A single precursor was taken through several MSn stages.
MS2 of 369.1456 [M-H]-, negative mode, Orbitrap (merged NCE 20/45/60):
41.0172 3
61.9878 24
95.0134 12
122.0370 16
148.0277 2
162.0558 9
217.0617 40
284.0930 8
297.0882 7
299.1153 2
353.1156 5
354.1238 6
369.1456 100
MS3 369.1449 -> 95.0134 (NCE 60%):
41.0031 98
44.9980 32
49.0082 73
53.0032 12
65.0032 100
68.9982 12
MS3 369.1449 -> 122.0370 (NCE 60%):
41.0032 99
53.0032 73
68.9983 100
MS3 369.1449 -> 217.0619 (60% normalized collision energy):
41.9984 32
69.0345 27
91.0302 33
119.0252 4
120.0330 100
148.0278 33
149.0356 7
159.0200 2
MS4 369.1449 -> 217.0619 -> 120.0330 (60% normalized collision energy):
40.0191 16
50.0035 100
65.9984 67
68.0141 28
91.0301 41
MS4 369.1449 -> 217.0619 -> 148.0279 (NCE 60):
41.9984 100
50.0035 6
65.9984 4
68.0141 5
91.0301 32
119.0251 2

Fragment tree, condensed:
C20H21N2O5- -(C13H15N2O3)-> C7H6O2-
C20H21N2O5- -(C9H12O2)-> C11H9N2O3-
Formula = C20H22N2O5
Smiles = COc1cc(OC)cc(C(=O)Nc2ccc(N3CCCC3=O)c(OC)c2)c1
